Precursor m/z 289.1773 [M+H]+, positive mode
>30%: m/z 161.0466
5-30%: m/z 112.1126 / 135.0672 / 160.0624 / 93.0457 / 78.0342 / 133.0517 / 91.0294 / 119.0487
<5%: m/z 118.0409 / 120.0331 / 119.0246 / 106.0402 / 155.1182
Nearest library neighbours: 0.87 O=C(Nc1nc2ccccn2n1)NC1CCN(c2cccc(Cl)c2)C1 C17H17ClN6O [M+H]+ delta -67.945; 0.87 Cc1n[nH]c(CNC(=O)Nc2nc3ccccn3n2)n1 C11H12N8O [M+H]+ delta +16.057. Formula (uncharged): C14H20N6O. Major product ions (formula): 161.0466 C7H5N4O+, 160.0624 C7H6N5+, 135.0672 C6H7N4+, 112.1126 C7H14N+, 93.0457 C5H5N2+. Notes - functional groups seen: tertiary amine, urea, pyridine, piperidine. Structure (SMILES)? O=C(NCCN1CCCCC1)Nc1nc2ccccn2n1. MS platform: Bruker timsTOF Pro 2. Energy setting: 60 eV. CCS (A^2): 168.9.
